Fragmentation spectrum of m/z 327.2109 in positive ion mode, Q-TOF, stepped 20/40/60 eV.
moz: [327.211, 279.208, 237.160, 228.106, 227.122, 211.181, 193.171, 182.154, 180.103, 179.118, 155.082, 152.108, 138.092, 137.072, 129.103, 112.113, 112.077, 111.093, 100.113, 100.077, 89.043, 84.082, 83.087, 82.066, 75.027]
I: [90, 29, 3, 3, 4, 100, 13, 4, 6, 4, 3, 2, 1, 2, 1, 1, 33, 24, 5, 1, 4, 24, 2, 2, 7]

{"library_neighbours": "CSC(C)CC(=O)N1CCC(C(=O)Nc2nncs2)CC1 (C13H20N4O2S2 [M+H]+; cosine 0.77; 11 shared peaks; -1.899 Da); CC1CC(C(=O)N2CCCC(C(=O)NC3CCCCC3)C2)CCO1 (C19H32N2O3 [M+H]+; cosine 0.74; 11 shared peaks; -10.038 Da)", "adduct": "[M+H]+", "formula": "C17H30N2O2S", "diagnostic_ions": "84.082 = tetrahydropyridinium (piperidine type)", "groups": "amide, thioether, piperidine", "smiles": "CSC(C)CC(=O)N1CCCC(C(=O)NC2CCCCC2)C1", "name": "N-cyclohexyl-1-[3-(methylsulfanyl)butanoyl]piperidine-3-carboxamide"}
